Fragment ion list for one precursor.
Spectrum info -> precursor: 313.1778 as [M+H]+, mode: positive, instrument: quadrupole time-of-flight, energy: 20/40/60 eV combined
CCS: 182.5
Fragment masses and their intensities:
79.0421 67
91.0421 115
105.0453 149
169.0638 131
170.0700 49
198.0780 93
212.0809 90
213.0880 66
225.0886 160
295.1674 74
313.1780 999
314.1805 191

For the [M+H]+ case the neutral comes to 313.1778 - 1.0073 = 312.1705 Da.
How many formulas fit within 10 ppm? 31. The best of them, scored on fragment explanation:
C16H20N6O +2.1 ppm, 80%
C14H25N4O2P -3.2 ppm, 67%
C15H24N2O5 +6.4 ppm, 73%
Final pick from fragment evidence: C16H20N6O, at +2.1 ppm, RDBE 10.
Can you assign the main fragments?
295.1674 C16H19N6+, loss of water (H2O)
225.0886 C11H9N6+, loss of C5H12O
213.0880 C10H9N6+, loss of C6H12O
198.0780 C10H8N5+, loss of C6H13NO
79.0421 C5H5N+, loss of C11H16N5O
Annotated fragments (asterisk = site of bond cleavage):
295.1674 *C(CNc1ccc2nnc(-c3ccncc3)n2n1)CC(C)C
225.0886 *CNc1ccc2nnc(-c3ccncc3)n2n1
213.0880 *Nc1ccc2nnc(-c3ccncc3)n2n1
198.0780 *c1ccc2nnc(-c3ccncc3)n2n1
The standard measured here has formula C16H20N6O and structure CC(C)CC(O)CNc1ccc2nnc(-c3ccncc3)n2n1.
